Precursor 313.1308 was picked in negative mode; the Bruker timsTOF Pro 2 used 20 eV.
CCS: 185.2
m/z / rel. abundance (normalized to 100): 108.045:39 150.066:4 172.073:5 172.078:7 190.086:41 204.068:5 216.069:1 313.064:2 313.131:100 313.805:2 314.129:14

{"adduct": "[M-H]-", "formula": "C16H18N4O3", "smiles": "Cn1cc(N2CC(C(=O)Nc3ccccc3O)CCC2=O)cn1"}
